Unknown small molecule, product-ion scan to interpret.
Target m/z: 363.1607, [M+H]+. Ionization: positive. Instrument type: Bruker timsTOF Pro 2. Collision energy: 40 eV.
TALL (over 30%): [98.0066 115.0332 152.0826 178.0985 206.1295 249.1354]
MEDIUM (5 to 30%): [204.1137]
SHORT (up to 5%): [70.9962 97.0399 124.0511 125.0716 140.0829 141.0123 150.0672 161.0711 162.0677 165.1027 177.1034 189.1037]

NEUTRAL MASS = 362.1525
PRECURSOR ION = C16H23N6O2S+
FRAGMENTS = 249.1354 C12H17N4O2+; 206.1295 C11H16N3O+; 204.1137 C11H14N3O+; 178.0985 C9H12N3O+; 152.0826 C7H10N3O+; 150.0672 C7H8N3O+; 115.0332 C4H7N2S+; 98.0066 C4H4NS+
FORMULA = C16H22N6O2S
RDBE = 9
GROUPS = urea, piperidine, thiazole
SMILES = CCn1ccnc(N2CCC(NC(=O)NCc3cscn3)CC2)c1=O
NAME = 1-[1-(4-ethyl-3-oxo-3,4-dihydropyrazin-2-yl)piperidin-4-yl]-3-[(1,3-thiazol-4-yl)methyl]urea
